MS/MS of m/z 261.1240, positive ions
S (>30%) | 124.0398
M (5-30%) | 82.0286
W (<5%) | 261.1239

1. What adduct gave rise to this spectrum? [M+H]+
2. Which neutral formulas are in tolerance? C9H19F3N2OS (-1.1 ppm), C6H18ClFN6O2 (+1.3 ppm), C14H16N2O3 (+2.4 ppm), C13H21ClO3 (-4.6 ppm), C10H20F3O2P (+5.5 ppm); 18 CHNOPSFCl formulas within 10 ppm
3. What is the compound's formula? C14H16N2O3
4. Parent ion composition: C14H17N2O3+
5. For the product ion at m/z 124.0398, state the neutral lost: C8H11NO
6. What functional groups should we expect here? amide, benzene ring
7. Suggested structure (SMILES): CCOc1ccccc1NC(=O)c1c(C)noc1C
8. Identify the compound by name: N-(2-ethoxyphenyl)-3,5-dimethyl-1,2-oxazole-4-carboxamide
9. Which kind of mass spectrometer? Bruker timsTOF Pro 2
10. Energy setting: 20 eV
11. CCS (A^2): 155.6
